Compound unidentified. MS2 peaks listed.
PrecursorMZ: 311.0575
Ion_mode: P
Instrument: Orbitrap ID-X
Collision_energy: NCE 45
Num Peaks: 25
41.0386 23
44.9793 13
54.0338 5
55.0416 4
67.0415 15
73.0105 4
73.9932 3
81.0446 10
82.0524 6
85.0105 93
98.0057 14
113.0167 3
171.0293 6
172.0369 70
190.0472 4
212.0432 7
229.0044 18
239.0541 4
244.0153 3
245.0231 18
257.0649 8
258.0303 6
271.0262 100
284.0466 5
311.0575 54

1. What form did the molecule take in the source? [M+H]+
2. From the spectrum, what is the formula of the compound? C13H9F3N4S
3. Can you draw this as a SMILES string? FC(F)(F)c1cccc(-c2nnc3sc(C4CC4)nn23)c1
4. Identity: 6-cyclopropyl-3-[3-(trifluoromethyl)phenyl][1,2,4]triazolo[3,4-b][1,3,4]thiadiazole
